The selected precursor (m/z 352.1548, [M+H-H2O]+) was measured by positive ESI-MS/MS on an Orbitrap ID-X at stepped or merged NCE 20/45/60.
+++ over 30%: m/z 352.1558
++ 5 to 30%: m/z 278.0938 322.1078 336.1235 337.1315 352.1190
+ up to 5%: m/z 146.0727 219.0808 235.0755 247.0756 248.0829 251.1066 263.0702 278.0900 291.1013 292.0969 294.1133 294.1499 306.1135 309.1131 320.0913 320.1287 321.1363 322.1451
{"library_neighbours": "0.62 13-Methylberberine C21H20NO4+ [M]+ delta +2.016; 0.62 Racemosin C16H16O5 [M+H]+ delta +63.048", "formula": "C21H23NO5", "fragments": "336.1235 C20H18NO4+; 322.1078 C19H16NO4+; 278.0938 C18H14O3+", "np_class": "Alkaloids > Tyrosine alkaloids", "groups": "phenol, methoxy, tertiary amine, benzene ring", "smiles": "COc1cc2c(cc1O)C1(OC)Cc3ccc4c(c3C1N(C)CC2)OCO4", "name": "Fumaritridine", "reported_from": "Fumaria rostellata"}
